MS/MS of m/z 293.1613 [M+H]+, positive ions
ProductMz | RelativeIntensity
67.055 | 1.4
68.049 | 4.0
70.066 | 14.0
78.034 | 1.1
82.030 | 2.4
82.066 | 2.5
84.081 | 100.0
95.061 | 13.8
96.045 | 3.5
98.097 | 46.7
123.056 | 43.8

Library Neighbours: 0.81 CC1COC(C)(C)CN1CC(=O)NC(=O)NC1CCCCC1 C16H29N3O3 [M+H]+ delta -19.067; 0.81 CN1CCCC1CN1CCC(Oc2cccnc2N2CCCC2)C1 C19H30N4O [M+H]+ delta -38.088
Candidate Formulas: C14H20N4O3 (+1.7 ppm), C14H20F4N2 (-7.7 ppm), C14H23ClF2N2 (+7.7 ppm); 14 CHNOPSFCl formulas within 10 ppm
Formula: C14H20N4O3
Groups: amide, lactam
Name: N,5,6-trimethyl-3-oxo-N-(2-oxoazepan-3-yl)-3,4-dihydropyrazine-2-carboxamide
Smiles: Cc1nc(C(=O)N(C)C2CCCCNC2=O)c(=O)[nH]c1C
Instrument: Bruker timsTOF Pro 2
Collision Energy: 60 eV
Ccs: 166.3
